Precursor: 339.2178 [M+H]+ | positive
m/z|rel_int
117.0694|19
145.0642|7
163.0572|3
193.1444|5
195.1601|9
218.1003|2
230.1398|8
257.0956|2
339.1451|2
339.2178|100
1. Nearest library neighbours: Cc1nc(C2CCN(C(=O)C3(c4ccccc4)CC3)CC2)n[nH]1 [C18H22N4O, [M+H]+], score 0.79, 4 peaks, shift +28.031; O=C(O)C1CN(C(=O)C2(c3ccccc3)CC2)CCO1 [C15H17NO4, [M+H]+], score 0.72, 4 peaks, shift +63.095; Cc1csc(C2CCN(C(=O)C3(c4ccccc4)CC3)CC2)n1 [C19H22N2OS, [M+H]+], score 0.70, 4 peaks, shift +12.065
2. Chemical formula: C20H26N4O
3. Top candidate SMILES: CCCn1cnnc1C1CCN(C(=O)C2(c3ccccc3)CC2)CC1
4. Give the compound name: 1-(1-PHENYLCYCLOPROPANECARBONYL)-4-(4-PROPYL-4H-1,2,4-TRIAZOL-3-YL)PIPERIDINE
5. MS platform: Orbitrap ID-X
6. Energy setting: 20% (normalized)
